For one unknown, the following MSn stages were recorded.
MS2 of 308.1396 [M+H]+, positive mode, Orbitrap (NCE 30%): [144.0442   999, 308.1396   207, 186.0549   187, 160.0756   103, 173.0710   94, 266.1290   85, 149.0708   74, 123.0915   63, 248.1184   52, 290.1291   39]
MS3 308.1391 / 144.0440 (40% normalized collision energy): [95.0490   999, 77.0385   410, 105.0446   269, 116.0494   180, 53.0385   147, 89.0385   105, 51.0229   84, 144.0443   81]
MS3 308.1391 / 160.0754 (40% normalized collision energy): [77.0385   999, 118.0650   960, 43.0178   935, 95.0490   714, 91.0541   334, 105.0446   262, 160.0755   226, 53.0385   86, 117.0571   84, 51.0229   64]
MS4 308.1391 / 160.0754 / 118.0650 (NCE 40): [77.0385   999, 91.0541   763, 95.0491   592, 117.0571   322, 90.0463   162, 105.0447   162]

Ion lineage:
C18H18N3O2+, minus C9H12N2O gives C9H6NO+
C18H18N3O2+, minus C8H8N2O gives C10H10NO+, minus C2H2O gives C8H8N+
formula	C18H17N3O2
smiles	c1ccccc1-c1noc(C)c1C(=O)Nc1cc(C)cc(C)n1
